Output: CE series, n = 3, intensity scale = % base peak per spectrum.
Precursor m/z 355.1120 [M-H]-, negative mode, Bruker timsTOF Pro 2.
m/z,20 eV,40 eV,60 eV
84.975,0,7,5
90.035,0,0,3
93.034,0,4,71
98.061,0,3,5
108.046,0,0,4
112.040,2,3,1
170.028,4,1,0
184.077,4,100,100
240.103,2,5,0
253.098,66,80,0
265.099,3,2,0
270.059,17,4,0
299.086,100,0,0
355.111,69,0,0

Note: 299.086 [C16H15N2O2S-] is the top peak at low CE, replaced by 184.077 [C12H10NO-] once the energy is high.
1. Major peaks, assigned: 299.086 C16H15N2O2S-, 270.059 C15H12NO2S-, 253.098 C15H13N2O2-, 184.077 C12H10NO-, 93.034 C6H5O-
2. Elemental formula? C19H20N2O3S
3. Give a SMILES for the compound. CCC(=O)N1CSCC1C(=O)Nc1cccc(Oc2ccccc2)c1
